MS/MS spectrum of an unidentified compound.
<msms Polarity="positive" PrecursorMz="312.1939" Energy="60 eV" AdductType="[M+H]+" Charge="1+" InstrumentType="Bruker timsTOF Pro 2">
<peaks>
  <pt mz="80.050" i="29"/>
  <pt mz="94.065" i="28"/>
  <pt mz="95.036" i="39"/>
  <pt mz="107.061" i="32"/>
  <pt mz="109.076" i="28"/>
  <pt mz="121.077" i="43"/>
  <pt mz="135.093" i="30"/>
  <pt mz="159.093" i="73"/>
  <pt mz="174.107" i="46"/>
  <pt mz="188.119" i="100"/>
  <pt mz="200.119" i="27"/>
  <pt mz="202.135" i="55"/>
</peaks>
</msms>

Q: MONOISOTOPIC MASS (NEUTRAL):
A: 311.1858
Q: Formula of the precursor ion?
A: C16H22N7+
Q: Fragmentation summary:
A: 202.135 C12H16N3+; 188.119 C11H14N3+; 159.093 C10H11N2+; 121.077 C7H9N2+; 95.036 C3H3N4+
Q: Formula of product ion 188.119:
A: C11H14N3+
Q: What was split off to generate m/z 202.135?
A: C4H6N4
Q: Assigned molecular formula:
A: C16H21N7
Q: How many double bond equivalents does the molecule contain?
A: 10
Q: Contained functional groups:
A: piperazine; pyrimidine
Q: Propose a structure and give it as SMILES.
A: c1nc(N2CCN(c3nc(C4CC4)nc4c3CCC4)CC2)n[nH]1
Q: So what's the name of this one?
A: 1-{2-cyclopropyl-5H,6H,7H-cyclopenta[d]pyrimidin-4-yl}-4-(1H-1,2,4-triazol-3-yl)piperazine
